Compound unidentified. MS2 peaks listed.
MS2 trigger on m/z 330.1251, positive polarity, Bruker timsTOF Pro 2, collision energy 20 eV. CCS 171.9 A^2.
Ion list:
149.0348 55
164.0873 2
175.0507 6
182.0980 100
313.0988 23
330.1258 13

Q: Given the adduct [M+H]+, what is the neutral mass? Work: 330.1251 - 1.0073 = 329.1178 Da.
55 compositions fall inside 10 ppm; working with C17H16FN3O3 (+0.8 ppm; RDBE 11).
Breaking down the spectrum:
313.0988 C17H14FN2O3+, loss of ammonia (H3N)
182.0980 C10H13FNO+, loss of C7H4N2O2
175.0507 C9H7N2O2+, loss of C8H10FNO
149.0348 C7H5N2O2+, loss of C10H12FNO
Candidate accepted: NC(=O)c1ncccc1C(=O)N1CCOC(c2ccccc2F)C1, C17H16FN3O3.
